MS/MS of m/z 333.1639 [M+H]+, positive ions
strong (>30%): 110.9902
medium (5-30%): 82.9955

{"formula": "C18H24N2O2S", "fragments": "110.9902 C5H3OS+; 82.9955 C4H3S+", "groups": "amide; methoxy; tertiary amine; benzene ring; thiophene", "smiles": "CCN(CC)C(CNC(=O)c1cccs1)c1cccc(OC)c1", "instrument": "Bruker timsTOF Pro 2", "collision_energy": "60 eV", "ccs": "177.1"}
